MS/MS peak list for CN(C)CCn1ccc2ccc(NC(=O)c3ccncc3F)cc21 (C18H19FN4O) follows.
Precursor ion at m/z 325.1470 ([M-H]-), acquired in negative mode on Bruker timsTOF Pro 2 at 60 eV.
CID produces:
```text
Mz 76.0193 Int 999
Mz 96.0255 Int 909
Mz 197.0291 Int 144
```
CCS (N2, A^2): 183.9
